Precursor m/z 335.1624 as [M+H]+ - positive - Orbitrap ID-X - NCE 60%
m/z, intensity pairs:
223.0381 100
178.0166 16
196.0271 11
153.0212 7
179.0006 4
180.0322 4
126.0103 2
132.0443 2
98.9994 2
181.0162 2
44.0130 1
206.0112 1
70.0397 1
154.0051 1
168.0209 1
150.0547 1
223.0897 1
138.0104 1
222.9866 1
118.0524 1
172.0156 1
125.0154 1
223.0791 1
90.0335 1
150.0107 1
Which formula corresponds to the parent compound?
C17H23ClN4O
Functional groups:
amide, benzene ring, aryl chloride
Structural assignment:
CC(C)(C)CC(C)(C)NC(=O)c1cc(-n2cnnc2)ccc1Cl
